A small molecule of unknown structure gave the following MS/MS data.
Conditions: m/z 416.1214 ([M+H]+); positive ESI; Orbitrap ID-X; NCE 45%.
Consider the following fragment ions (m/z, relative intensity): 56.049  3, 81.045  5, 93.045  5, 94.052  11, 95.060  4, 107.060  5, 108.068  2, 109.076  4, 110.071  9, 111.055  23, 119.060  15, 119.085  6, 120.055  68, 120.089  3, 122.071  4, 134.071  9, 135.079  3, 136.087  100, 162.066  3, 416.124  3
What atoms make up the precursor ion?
C21H17F3N3O3+
Mass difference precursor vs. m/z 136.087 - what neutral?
C14H7F3O3
Anyone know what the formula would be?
C21H16F3N3O3
Total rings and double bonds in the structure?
14
Moieties:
lactam, benzene ring, pyrimidine, trifluoromethyl
Propose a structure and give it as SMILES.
n1cccnc1CN1CCOc2ccc(-c3ccc(OC(F)(F)F)cc3)cc2C1=O
Compound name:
Eleclazine
